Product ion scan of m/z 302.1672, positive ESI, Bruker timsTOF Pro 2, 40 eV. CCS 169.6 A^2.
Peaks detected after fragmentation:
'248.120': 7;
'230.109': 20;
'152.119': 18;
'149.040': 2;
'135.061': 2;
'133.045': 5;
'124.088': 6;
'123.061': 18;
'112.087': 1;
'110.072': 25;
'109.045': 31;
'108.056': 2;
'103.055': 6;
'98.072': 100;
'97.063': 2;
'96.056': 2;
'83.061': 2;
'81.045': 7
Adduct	[M+H]+
Formula	C17H20FN3O
Smiles	Cc1cnn(CC2CC2)c1NC(=O)CCc1ccc(F)cc1
